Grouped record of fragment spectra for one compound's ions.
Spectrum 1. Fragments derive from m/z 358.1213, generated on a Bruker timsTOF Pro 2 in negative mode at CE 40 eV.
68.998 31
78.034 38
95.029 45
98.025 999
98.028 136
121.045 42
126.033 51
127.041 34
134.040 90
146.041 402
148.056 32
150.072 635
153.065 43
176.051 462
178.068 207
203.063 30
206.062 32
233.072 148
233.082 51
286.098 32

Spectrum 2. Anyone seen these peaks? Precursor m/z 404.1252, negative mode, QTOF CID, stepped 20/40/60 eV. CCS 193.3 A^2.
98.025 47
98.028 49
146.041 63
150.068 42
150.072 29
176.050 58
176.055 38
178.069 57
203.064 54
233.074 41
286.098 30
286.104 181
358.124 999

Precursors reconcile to 359.1286 from 358.1213 as [M-H]-; 359.1270 from 404.1252 as [M+HCOO]-.
{"formula": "C18H18FN3O4", "fragments": "from the [M-H]- precursor, 178.068 C10H9FNO-; 176.051 C10H7FNO-; 150.072 C9H9FN-; 146.041 C9H5FN-; 98.025 C4H4NO2-", "smiles": "O=C(C1CCN(c2ccc(F)cc2)C1=O)N1CC(c2cc(CO)on2)C1"}
